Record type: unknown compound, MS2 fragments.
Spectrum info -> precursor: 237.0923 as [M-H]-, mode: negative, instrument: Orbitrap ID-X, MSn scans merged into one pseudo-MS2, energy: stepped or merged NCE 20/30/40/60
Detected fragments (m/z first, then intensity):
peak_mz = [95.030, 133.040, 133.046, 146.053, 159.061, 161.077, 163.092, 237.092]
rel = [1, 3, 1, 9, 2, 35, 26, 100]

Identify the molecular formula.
C13H15FO3
Connectivity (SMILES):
O=C(O)C1(Cc2ccc(F)cc2)CCOCC1
